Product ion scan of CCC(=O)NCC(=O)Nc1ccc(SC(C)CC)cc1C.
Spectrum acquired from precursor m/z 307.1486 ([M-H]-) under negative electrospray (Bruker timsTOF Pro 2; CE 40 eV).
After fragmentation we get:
m/z=164.0175, I=100 <C8H6NOS->
m/z=137.0306, I=33 <C7H7NS->
m/z=136.0231, I=8 <C7H6NS->
